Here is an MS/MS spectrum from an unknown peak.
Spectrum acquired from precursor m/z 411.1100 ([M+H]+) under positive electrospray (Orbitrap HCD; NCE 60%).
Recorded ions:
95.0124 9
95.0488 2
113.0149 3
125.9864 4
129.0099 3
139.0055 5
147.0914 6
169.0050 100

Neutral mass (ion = [M+H]+): 411.1100 - 1.0073 = 410.1027 Da.
Of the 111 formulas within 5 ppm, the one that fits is C22H19ClN2O4 (-1.5 ppm, RDBE 14).
The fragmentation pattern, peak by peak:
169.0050 C8H6ClO2+, loss of C14H14N2O2
147.0914 C9H11N2+, loss of C13H9ClO4
125.9864 C6H3ClO+, loss of C16H17N2O3
113.0149 C6H6Cl+, loss of C16H14N2O4
95.0124 C5H3O2+, loss of C17H17ClN2O2
The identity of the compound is COc1ccc(Cl)cc1C(=O)Nc1ccc2c(c1)CCCN2C(=O)c1ccco1, formula C22H19ClN2O4.
